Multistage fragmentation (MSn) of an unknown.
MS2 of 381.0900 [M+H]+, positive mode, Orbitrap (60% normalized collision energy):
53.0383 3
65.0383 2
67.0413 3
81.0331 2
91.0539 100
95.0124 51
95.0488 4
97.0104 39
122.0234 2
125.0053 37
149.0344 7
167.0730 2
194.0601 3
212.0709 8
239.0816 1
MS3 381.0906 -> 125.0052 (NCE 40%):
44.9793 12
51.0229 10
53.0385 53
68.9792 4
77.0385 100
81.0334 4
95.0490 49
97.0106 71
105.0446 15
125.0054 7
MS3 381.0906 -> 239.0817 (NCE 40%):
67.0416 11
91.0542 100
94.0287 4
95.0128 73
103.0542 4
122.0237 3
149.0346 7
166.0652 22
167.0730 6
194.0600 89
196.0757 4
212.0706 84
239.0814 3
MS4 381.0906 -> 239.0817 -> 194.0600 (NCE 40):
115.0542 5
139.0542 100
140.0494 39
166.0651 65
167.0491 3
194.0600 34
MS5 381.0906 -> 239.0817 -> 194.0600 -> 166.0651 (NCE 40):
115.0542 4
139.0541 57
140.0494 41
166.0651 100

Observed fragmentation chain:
C20H17N2O4S+ -(C14H12N2O3)-> C6H5OS+
C20H17N2O4S+ -(C6H6O2S)-> C14H11N2O2+ -(CH3NO)-> C13H8NO+ -(CO)-> C12H8N+
Which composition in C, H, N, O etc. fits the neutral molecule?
C20H16N2O4S
Enter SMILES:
O=S(=O)(c1ccccc1)c1nc(-c2ccco2)oc1NCc1ccccc1
State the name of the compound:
4-(benzenesulfonyl)-N-benzyl-2-(furan-2-yl)-1,3-oxazol-5-amine
